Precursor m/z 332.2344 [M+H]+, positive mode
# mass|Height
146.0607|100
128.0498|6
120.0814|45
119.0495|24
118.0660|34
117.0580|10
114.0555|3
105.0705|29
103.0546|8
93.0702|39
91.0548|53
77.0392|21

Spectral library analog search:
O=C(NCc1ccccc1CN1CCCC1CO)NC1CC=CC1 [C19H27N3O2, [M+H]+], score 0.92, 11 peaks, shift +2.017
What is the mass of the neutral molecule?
331.2260
Formula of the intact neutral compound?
C19H29N3O2
Top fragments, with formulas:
146.0607 C9H8NO+, 120.0814 C8H10N+, 118.0660 C8H8N+, 93.0702 C7H9+, 91.0548 C7H7+
Which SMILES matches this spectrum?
CC(CC(N)=O)C(=O)NCc1ccccc1CN1CCCCCC1
Which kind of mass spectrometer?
Bruker timsTOF Pro 2
CE:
60 eV
CCS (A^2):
178.4
